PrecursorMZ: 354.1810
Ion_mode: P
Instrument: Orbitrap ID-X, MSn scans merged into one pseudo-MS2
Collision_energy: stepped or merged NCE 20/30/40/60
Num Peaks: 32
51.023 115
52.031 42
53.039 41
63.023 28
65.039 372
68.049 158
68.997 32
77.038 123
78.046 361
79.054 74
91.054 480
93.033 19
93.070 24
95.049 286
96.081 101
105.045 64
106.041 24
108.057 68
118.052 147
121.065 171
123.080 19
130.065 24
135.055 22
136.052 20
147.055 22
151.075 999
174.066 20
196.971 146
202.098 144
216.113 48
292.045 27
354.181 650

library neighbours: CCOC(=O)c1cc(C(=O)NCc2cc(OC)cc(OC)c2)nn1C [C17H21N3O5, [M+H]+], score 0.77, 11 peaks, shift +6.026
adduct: [M+H]+
formula: C20H23N3O3
diagnostic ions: 91.054 = benzyl/tropylium, 77.038 = phenyl
name: 2-{4-[(3,5-dimethoxyphenyl)methyl]piperazin-1-yl}-1,3-benzoxazole
smiles: COc1cc(CN2CCN(c3nc4ccccc4o3)CC2)cc(OC)c1
